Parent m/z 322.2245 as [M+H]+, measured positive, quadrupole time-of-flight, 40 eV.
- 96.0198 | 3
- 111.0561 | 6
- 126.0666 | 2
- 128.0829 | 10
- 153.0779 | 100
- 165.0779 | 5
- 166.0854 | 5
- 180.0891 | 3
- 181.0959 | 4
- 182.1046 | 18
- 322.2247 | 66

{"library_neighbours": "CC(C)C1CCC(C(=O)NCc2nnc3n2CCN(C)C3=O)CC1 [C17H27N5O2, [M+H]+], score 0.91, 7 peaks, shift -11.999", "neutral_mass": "321.2165", "formula": "C16H27N5O2", "smiles": "C(C)C(CCCC)CC(=O)NCc1nnc2n1CCN(C)C2=O"}
